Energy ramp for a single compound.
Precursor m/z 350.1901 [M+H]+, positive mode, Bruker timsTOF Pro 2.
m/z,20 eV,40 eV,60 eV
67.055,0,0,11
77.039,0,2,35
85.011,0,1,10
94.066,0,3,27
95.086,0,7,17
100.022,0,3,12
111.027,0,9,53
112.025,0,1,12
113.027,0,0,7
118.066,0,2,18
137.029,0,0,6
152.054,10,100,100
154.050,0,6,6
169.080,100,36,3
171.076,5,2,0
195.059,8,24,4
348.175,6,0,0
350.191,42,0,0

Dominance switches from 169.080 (C8H13N2S+) to 152.054 (C8H10NS+) across the collision energy range.
Molecular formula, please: C18H27N3O2S. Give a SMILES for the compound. Cc1nc(C2CCCN2C(=O)NC2CCCC23CCOCC3)cs1.
